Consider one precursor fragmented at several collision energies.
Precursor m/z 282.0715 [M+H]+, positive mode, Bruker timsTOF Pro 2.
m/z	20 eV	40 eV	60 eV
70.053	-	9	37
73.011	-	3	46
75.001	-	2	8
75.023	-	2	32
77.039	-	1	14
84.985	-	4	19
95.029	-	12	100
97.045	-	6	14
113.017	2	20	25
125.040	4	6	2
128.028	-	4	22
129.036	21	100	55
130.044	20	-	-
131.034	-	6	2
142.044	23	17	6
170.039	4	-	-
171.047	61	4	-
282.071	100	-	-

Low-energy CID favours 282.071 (C12H13FN3O2S+), whereas high-energy CID favours 95.029 (C6H4F+).
{"formula": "C12H12FN3O2S", "smiles": "CCc1nnc(NC(=O)COc2ccc(F)cc2)s1"}
